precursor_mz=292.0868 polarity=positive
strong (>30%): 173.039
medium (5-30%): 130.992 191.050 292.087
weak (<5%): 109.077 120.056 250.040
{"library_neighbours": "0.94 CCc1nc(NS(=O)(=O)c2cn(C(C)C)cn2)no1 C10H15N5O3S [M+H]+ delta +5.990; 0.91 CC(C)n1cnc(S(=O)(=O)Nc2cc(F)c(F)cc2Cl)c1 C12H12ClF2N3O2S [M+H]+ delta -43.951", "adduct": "[M+H]+", "formula": "C12H13N5O2S", "smiles": "CC(C)n1cnc(S(=O)(=O)Nc2cc(C#N)ccn2)c1", "instrument": "Bruker timsTOF Pro 2", "collision_energy": "20/40/60 eV combined", "ccs": "169.7"}
